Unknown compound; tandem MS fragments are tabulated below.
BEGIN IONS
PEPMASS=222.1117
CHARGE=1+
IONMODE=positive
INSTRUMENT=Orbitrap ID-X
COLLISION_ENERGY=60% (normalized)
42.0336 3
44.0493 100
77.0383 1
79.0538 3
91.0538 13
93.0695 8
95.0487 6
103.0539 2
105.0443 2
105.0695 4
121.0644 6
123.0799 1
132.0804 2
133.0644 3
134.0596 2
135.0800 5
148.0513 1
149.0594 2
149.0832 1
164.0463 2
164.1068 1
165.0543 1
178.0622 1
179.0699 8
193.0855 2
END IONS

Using [M+H]+, the arithmetic 222.1117 - 1.0073 gives 221.1044 Da for M.
Got 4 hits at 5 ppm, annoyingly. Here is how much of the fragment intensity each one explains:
C7H16ClN5O +0.4 ppm, 59%
C6H16N5O2P +1.2 ppm, 77%
C10H17F2NS -2.5 ppm, 71%
C12H15NO3 -3.5 ppm, 99%
In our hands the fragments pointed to C12H15NO3: -3.5 ppm, RDBE 6.
The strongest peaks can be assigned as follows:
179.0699 C10H11O3+, loss of C2H5N
121.0644 C8H9O+, loss of C4H7NO2
93.0695 C7H9+, loss of C5H7NO3
91.0538 C7H7+, loss of C5H9NO3; benzyl/tropylium
44.0493 C2H6N+, loss of C10H10O3
Everything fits Hydrocotarnine, C12H15NO3, SMILES COc1c2c(cc3c1OCO3)CCN(C)C2.
Assigned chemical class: Organoheterocyclic compounds / Tetrahydroisoquinolines
Has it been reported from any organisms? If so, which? Corydalis ophiocarpa, Corydalis ochotensis, Corydalis heterocarpa
